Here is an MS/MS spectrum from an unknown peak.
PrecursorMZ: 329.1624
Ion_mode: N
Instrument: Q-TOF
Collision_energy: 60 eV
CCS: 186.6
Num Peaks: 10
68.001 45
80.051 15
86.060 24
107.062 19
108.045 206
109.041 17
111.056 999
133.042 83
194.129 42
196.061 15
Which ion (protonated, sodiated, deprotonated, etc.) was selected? [M-H]-. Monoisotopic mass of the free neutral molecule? 330.1692. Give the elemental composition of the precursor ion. C17H21N4O3-. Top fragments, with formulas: 194.129 C10H16N3O-; 133.042 C7H5N2O-; 111.056 C5H7N2O-; 108.045 C6H6NO-; 68.001 C2N2O-. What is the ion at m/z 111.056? C5H7N2O-. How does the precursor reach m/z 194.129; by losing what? C7H5NO2. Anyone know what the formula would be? C17H22N4O3. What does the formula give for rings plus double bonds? 9. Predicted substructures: amide; pyridine; piperidine. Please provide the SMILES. Cc1ccc(C(=O)N2CCCC(c3noc(C(C)C)n3)C2)c(=O)[nH]1.
